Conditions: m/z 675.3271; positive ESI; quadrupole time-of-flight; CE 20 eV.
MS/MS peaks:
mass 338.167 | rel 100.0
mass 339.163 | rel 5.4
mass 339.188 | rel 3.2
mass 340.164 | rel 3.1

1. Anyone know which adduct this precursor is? [2M+H]+
2. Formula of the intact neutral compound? C20H20FN3O
3. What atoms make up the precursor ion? C40H41F2N6O2+
